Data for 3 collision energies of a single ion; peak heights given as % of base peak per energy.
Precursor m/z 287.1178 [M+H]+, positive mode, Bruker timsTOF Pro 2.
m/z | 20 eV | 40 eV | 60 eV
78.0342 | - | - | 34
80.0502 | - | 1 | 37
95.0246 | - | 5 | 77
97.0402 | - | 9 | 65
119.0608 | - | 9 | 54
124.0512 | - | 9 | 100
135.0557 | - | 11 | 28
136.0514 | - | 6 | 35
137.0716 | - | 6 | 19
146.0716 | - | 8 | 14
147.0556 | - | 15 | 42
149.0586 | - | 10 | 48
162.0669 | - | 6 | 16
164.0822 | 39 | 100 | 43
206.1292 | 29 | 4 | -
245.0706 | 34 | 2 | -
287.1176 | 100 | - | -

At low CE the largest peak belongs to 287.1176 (C11H19N4O3S+); by high CE, 124.0512 (C5H6N3O+) is largest.
Q: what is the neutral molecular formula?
C11H18N4O3S
SMILES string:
NS(=O)(=O)C1CCN(c2nccnc2OCCC)C1
